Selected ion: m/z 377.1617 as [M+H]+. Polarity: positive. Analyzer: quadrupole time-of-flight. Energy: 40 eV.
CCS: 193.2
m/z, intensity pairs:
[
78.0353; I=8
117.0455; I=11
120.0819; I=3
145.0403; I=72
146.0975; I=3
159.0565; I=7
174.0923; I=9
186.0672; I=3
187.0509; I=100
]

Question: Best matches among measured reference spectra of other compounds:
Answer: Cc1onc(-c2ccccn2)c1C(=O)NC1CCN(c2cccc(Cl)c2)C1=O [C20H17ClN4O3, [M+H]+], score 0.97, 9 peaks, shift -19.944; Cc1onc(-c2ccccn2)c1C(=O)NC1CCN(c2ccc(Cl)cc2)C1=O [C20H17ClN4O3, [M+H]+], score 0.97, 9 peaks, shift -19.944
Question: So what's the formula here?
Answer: C21H20N4O3
Question: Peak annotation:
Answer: 187.0509 C10H7N2O2+; 186.0672 C10H8N3O+; 174.0923 C11H12NO+; 159.0565 C9H7N2O+; 145.0403 C8H5N2O+; 120.0819 C8H10N+; 117.0455 C7H5N2+; 78.0353 C5H4N+
Question: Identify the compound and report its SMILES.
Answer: Cc1ccc(N2CCC(NC(=O)c3c(-c4ccccn4)noc3C)C2=O)cc1
